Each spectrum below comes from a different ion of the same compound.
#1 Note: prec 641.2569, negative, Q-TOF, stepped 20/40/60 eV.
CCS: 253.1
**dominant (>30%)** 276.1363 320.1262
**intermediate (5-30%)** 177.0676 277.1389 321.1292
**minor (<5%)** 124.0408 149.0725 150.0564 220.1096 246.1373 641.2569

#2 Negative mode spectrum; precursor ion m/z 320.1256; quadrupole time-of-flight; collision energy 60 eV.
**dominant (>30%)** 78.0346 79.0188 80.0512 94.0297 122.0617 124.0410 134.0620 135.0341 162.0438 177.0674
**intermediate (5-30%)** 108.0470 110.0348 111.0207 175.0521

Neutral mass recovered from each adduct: 321.1321 from 641.2569 as [2M-H]-; 321.1329 from 320.1256 as [M-H]-.
Formula	C15H19N3O5
Fragments	from the [M-H]- precursor, 177.0674 C9H9N2O2-, 162.0438 C8H6N2O2-, 134.0620 C8H8NO-, 124.0410 C6H6NO2-, 78.0346 C5H4N-
Smiles	Cc1cc(C(=O)NC(C)c2nc(C(C)(C)C)no2)oc1C(=O)O
